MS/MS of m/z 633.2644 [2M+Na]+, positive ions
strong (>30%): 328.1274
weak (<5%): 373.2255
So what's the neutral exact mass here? 305.1376
Which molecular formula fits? C15H19N3O4
MS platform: Bruker timsTOF Pro 2
Energy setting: 60 eV
Collision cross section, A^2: 250.8
